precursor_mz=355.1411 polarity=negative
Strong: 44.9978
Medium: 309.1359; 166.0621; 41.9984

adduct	[M+HCOO]-
neutral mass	310.1430
formula	C17H18N4O2
neutral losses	CH2O2 (formic acid from the adduct) to 309.1359
smiles	Cc1cc2cc(CNC(=O)c3cnn4c3OCCC4)ccc2[nH]1
instrument	Orbitrap ID-X, MSn scans merged into one pseudo-MS2
collision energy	NCE 15/20/40/60 merged
